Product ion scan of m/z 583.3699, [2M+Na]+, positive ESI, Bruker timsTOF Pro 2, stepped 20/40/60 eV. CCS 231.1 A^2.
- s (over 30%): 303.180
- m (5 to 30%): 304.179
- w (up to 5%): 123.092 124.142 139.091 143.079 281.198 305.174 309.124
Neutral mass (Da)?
280.1899
Anyone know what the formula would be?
C14H24N4O2
Product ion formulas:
303.180 C14H24N4NaO2+, 123.092 C7H11N2+
Structure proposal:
C(C)(NC(=O)N1CCCOC(C)C1)c1cnn(C)c1C
